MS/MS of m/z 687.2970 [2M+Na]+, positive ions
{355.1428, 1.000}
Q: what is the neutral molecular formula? C18H21FN2O3. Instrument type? Bruker timsTOF Pro 2. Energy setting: 20 eV. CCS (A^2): 259.6.
